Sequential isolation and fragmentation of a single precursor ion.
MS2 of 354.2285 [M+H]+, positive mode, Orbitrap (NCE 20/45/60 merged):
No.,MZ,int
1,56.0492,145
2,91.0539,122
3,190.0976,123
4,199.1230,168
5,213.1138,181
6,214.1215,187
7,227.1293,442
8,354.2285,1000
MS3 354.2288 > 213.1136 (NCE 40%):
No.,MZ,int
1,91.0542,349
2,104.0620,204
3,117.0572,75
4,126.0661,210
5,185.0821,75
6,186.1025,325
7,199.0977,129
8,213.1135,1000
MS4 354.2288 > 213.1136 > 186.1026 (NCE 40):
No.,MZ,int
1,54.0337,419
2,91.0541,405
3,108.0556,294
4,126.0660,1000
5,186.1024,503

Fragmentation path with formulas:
C20H28N5O+ -(C8H15NO)-> C12H13N4+ -(CHN)-> C11H12N3+
1. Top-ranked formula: C20H27N5O
2. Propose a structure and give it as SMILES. CC1CCCCN1C(=O)CN1CCn2c(Cc3ccccc3)nnc2C1
